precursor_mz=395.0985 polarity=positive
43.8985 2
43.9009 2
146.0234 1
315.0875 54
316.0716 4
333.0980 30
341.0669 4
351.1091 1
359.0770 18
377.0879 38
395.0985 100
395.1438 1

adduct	[M+H]+
candidate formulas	C19H14N4O6 (-0.3 ppm), C14H17F3N4O4S (-2.6 ppm), C22H13F3N2O2 (-4.3 ppm), C12H19FN6O4S2 (+4.8 ppm); 94 CHNOPSFCl formulas within 5 ppm
formula	C19H14N4O6
fragments	377.0879 C19H13N4O5+, 359.0770 C19H11N4O4+, 341.0669 C19H9N4O3+, 333.0980 C18H13N4O3+, 316.0716 C18H10N3O3+, 315.0875 C18H11N4O2+
smiles	O=C(O)c1cc(Nc2ccccc2C(=O)O)nc(Nc2ccccc2C(=O)O)n1
instrument	Orbitrap ID-X
collision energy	NCE 20%
